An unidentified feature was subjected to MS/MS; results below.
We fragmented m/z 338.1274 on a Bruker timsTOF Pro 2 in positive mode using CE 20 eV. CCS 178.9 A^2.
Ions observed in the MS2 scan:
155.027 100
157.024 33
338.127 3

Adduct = [M+H]+
Formula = C16H20ClN3O3
Groups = methoxy, secondary amine, benzene ring, pyrazole, aryl chloride
Smiles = COc1ccc(CNC2COCC2Oc2cnn(C)c2)cc1Cl
Name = (3S,4S)-N-[(3-chloro-4-methoxyphenyl)methyl]-4-[(1-methyl-1H-pyrazol-4-yl)oxy]oxolan-3-amine
